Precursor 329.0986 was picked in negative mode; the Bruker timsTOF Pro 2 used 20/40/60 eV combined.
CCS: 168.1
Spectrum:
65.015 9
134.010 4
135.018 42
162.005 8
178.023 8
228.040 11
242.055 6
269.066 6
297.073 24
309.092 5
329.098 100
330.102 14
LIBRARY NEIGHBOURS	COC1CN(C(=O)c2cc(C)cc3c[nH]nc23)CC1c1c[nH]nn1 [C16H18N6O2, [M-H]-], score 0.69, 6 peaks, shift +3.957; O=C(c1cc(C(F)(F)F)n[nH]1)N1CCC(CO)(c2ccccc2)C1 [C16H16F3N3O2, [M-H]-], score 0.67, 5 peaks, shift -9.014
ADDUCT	[M-H]-
NEUTRAL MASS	330.1052
CANDIDATE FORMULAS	C13H18N2O8 (-1.3 ppm), C12H13F3N6O2 (+2.0 ppm), C12H24FO5PS (-2.2 ppm), C12H21F3N2OS2 (+3.4 ppm), C11H23O9P (-6.3 ppm); 74 CHNOPSFCl formulas within 10 ppm
FORMULA	C12H13F3N6O2
FRAGMENTS	297.073 C11H8F3N6O-; 228.040 C9H5F3N3O-; 178.023 C5H3F3N3O-; 135.018 C4H2F3N2-; 65.015 C3HN2-
GROUPS	amide; methoxy; pyrrolidine; pyrazole; trifluoromethyl
SMILES	COC1CN(C(=O)c2cc(C(F)(F)F)n[nH]2)CC1c1c[nH]nn1
NAME	4-[(3S,4S)-4-methoxy-1-[3-(trifluoromethyl)-1H-pyrazole-5-carbonyl]pyrrolidin-3-yl]-1H-1,2,3-triazole
